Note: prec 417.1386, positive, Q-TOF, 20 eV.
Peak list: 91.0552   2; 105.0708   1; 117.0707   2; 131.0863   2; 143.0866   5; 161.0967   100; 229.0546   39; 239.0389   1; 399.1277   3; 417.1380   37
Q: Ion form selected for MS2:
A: [M+H]+
Q: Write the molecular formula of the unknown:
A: C22H22ClFN2O3
Q: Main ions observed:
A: 399.1277 C22H21ClFN2O2+; 229.0546 C10H11ClFN2O+
Q: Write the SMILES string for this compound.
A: O=C1C(NC(=O)C2(c3ccccc3)CCOCC2)CCN1c1ccc(F)c(Cl)c1
